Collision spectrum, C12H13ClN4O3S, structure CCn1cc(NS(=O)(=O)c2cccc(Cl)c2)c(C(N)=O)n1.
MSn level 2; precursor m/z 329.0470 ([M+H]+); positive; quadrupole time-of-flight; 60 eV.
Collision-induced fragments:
**+++ [over 30%]** 94.0403 [C4H4N3+]	110.0718 [C5H8N3+]	111.0000 [C6H4Cl+]	137.0586
**++ [5 to 30%]** 69.0454	84.0687	130.0291	130.9719 [C5H4ClS+]
